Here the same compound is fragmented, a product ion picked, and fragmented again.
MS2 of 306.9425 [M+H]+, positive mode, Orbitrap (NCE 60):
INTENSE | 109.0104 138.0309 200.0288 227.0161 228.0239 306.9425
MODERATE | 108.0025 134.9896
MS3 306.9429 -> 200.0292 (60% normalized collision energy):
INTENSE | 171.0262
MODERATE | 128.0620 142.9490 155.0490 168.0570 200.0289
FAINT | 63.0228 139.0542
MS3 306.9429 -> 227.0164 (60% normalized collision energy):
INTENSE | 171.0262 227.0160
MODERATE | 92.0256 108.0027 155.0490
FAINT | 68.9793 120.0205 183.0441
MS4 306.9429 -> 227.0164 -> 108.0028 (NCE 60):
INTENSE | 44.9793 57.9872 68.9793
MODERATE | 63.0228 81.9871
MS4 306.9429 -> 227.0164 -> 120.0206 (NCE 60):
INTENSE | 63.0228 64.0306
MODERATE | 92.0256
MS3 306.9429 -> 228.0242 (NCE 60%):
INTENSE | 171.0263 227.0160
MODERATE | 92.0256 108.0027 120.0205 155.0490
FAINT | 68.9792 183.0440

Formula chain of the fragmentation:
C13H8BrO2S+ -(CBrO)-> C12H8OS+
C13H8BrO2S+ -(BrH)-> C13H7O2S+
C13H8BrO2S+ -(Br)-> C13H8O2S+
{"formula": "C13H7BrO2S", "smiles": "O=c1cc(-c2cccs2)oc2ccc(Br)cc12"}
